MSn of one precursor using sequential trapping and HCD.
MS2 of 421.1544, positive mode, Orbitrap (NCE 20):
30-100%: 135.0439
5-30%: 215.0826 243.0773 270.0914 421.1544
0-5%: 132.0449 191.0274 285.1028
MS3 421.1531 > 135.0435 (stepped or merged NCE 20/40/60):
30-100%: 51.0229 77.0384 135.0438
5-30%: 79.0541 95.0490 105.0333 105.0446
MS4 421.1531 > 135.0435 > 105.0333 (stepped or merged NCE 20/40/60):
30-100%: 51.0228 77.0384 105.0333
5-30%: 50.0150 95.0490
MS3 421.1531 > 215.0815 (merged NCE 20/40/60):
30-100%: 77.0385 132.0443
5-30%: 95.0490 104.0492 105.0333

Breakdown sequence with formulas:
C19H25N4O5S+ -(C11H18N4O3S)-> C8H7O2+ -(CH2O)-> C7H5O+
C19H25N4O5S+ -(C7H14N2O3S)-> C12H11N2O2+
What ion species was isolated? [M+H]+
Predicted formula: C19H24N4O5S
What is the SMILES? CCn1cnc(S(=O)(=O)N2CCC(C(=O)NCc3ccc4c(c3)OCO4)CC2)c1
Name: N-[(2H-1,3-BENZODIOXOL-5-YL)METHYL]-1-[(1-ETHYL-1H-IMIDAZOL-4-YL)SULFONYL]PIPERIDINE-4-CARBOXAMIDE
